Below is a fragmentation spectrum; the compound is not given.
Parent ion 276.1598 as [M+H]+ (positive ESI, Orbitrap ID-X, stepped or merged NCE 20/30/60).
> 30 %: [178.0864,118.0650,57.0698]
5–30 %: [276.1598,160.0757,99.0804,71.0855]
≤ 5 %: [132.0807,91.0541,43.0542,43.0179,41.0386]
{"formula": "C16H21NO3", "smiles": "CC(C)(C)CC(=O)N1CC(CC(=O)O)c2ccccc21"}
